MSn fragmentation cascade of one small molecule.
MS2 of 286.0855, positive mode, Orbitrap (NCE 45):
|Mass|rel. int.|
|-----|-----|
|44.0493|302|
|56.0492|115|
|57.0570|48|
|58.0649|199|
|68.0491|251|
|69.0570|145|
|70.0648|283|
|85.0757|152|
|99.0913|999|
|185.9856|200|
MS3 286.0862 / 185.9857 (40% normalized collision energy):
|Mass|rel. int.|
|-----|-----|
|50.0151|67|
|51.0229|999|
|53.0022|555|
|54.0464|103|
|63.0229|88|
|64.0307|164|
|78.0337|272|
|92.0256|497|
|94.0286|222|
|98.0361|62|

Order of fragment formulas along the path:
C11H16N3O4S+, minus C5H12N2 gives C6H4NO4S+
ADDUCT: [M+H]+
FORMULA: C11H15N3O4S
SMILES: O=[N+]([O-])c1ccccc1S(=O)(=O)N1CCCNCC1
